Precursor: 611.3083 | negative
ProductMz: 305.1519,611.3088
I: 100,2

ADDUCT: [2M-H]-
FORMULA: C16H22N2O4
FRAGMENTS: 305.1519 C16H21N2O4-
INSTRUMENT: Bruker timsTOF Pro 2
COLLISION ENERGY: 20 eV
CCS: 246.5
